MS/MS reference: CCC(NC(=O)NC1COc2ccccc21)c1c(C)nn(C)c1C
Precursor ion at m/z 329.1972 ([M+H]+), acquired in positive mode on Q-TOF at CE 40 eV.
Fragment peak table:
84.045 3 C4H6NO+
91.055 8 C7H7+
95.073 2 C6H9N+
109.076 4 C6H9N2+
111.092 30 C6H11N2+
119.050 10 C8H7O+
123.092 12 C7H11N2+
136.099 2 C8H12N2+
151.124 100 C9H15N2+
194.129 14 C10H16N3O+
